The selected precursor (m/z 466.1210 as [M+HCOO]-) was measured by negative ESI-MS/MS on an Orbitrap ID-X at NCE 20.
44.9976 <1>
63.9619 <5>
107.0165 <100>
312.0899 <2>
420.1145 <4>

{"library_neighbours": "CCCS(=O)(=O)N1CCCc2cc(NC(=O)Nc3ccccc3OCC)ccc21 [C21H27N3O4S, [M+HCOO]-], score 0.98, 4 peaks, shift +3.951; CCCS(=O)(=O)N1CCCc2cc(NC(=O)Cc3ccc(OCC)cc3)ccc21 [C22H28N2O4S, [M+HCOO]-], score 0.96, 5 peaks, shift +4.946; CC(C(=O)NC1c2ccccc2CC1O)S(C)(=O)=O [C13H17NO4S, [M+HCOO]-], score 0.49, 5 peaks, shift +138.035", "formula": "C20H24ClN3O3S", "precursor_ion": "C21H25ClN3O5S-", "fragments": "420.1145 C20H23ClN3O3S-; 63.9619 O2S-", "neutral_losses": "CH2O2 (formic acid from the adduct) to 420.1145", "smiles": "CCCS(=O)(=O)N1CCCc2cc(NC(=O)NCc3ccc(Cl)cc3)ccc21"}
